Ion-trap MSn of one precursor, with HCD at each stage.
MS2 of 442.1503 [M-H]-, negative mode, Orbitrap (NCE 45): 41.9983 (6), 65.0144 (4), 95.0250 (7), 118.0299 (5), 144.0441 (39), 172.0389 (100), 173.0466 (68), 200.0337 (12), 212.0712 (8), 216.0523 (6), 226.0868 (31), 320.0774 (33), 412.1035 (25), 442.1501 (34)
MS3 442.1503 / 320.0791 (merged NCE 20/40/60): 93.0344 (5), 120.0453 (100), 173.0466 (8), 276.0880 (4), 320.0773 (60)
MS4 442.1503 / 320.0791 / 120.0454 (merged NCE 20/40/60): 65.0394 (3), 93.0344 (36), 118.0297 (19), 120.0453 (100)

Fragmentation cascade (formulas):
C24H20N5O4-, minus C8H10O gives C16H10N5O3-
Q: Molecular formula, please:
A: C24H21N5O4
Q: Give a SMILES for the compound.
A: COc1ccc(C(NC(=O)c2cnc(-c3cccnn3)[nH]c2=O)c2ccc(OC)cc2)cc1
